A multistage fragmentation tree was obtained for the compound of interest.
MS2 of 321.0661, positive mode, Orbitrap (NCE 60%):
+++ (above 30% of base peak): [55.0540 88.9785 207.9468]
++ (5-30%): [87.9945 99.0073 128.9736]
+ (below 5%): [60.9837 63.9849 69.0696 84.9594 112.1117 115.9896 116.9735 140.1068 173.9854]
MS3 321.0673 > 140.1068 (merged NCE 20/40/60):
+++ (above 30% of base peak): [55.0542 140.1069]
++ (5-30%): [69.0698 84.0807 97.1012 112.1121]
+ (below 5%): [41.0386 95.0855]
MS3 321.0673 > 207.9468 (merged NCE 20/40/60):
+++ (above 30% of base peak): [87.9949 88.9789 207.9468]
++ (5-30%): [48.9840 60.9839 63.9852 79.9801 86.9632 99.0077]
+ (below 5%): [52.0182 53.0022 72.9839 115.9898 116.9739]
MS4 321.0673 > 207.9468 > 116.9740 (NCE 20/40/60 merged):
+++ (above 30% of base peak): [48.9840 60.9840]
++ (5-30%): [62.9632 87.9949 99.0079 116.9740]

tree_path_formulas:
C12H18ClN2O4S+ -(C4H4ClNO3S)-> C8H14NO+
C12H18ClN2O4S+ -(C7H15N)-> C5H3ClNO4S+
Adduct	[M+H]+
Formula	C12H17ClN2O4S
Smiles	Clc1oc(S(N)(=O)=O)cc1C(=O)N1CCCC(CC)C1
